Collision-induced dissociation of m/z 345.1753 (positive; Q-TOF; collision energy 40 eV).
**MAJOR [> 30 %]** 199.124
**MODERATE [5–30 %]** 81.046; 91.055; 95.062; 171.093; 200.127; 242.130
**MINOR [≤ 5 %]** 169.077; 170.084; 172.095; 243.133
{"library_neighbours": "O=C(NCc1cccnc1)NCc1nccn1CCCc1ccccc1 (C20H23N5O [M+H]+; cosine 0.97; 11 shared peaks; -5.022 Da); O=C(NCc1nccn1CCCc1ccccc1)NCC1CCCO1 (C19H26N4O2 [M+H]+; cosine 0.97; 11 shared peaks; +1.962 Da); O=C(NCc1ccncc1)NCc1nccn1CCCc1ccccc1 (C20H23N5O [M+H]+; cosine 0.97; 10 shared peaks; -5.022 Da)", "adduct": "[M+H]+", "formula": "C18H24N4OS", "fragments": "242.130 C14H16N3O+, 199.124 C13H15N2+, 95.062 C5H7N2+, 91.055 C7H7+, 81.046 C4H5N2+", "diagnostic_ions": "91.055 = benzyl/tropylium", "smiles": "O=C(NCc1nccn1CCCc1ccccc1)NCC1CSC1"}
